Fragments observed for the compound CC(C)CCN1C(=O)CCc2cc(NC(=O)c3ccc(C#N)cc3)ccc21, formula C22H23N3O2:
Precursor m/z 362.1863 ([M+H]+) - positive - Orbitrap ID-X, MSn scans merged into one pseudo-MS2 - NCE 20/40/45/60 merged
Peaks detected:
75.0228:4[C6H3+] 130.0287:42[C8H4NO+] 130.0398:6 162.0787:7[C9H10N2O+] 250.0975:4[C15H12N3O+] 274.0976:6[C17H12N3O+] 292.1081:50[C17H14N3O2+] 362.1857:100[C22H24N3O2+]
